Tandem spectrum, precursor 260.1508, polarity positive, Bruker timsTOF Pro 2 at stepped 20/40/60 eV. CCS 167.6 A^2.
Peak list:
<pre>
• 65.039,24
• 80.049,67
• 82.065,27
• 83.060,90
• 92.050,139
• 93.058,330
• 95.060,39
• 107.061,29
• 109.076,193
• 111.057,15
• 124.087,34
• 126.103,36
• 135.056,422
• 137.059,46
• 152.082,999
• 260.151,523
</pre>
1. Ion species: [M+H]+
2. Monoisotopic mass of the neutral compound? 259.1433
3. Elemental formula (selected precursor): C13H18N5O+
4. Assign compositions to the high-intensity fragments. 152.082 C7H10N3O+, 137.059 C6H7N3O+, 135.056 C7H7N2O+, 109.076 C6H9N2+, 95.060 C5H7N2+, 93.058 C6H7N+, 92.050 C6H6N+, 80.049 C5H6N+
5. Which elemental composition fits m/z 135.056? C7H7N2O+
6. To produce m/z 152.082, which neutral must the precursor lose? C6H8N2
7. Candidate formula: C13H17N5O
8. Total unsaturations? 8
9. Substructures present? urea; pyridine; pyrazole
10. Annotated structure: Cc1nn(C)c(C)c1NC(=O)NCc1cccnc1
